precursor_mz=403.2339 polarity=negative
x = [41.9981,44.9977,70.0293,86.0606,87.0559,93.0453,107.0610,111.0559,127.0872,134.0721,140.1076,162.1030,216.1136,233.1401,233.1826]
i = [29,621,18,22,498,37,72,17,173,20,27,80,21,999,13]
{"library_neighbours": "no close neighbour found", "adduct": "[M+HCOO]-", "formula": "C20H30N4O2", "fragments": "233.1401 C12H17N4O-; 127.0872 C6H11N2O-; 87.0559 C3H7N2O-", "smiles": "CC(NC(=O)CC1CCCCC1)C(=O)NC1CCN(c2ccccn2)C1", "instrument": "Orbitrap ID-X", "collision_energy": "60% (normalized)"}
